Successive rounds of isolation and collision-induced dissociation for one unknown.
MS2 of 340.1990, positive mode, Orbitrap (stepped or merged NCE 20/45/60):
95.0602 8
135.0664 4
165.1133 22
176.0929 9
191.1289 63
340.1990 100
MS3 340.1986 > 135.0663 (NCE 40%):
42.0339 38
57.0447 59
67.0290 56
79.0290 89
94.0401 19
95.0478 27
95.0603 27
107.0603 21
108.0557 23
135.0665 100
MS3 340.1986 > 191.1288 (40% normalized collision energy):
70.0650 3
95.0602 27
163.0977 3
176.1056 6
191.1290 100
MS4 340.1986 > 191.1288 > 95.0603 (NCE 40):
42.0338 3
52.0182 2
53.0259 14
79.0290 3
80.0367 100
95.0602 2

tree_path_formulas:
C16H22N9+ -(C10H15N5)-> C6H7N4+
C16H22N9+ -(C6H7N5)-> C10H15N4+
adduct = [M+H]+
formula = C16H21N9
smiles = Cc1nnc2ccc(N3CCN(c4cc(N(C)C)ncn4)CC3)nn12
